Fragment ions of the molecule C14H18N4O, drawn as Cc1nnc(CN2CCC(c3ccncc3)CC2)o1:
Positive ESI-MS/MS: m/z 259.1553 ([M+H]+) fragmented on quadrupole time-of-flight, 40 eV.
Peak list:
m=175.124;h=1.000
m=160.100;h=0.488
m=132.082;h=0.424
m=130.066;h=0.278
m=144.082;h=0.178
m=117.059;h=0.146
m=80.051;h=0.110
m=146.095;h=0.099
